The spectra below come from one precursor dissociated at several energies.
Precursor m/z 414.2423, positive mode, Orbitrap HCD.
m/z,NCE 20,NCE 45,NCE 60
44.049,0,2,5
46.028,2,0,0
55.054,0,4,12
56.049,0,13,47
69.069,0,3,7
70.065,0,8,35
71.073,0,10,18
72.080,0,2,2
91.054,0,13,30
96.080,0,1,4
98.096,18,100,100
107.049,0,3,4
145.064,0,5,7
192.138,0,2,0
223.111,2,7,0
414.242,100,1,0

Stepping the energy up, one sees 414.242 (C28H32NO2+) lose its lead to 98.096 (C6H12N+).
Question: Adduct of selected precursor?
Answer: [M+H]+
Question: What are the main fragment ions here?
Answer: 98.096 C6H12N+, 91.054 C7H7+, 71.073 C4H9N+, 70.065 C4H8N+, 56.049 C3H6N+, 55.054 C4H7+
Question: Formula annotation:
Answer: C28H31NO2
Question: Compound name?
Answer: Lasofoxifene
Question: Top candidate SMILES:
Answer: Oc1ccc2c(c1)CCC(c1ccccc1)C2c1ccc(OCCN2CCCC2)cc1
